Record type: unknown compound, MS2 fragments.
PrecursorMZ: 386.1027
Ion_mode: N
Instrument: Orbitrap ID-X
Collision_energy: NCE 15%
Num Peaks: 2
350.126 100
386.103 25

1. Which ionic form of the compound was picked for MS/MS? [M+Cl]-
2. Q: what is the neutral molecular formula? C18H17N5O3
3. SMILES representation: NC(=O)COc1ccc(C(=O)NCc2ccnc(-n3ccnc3)c2)cc1
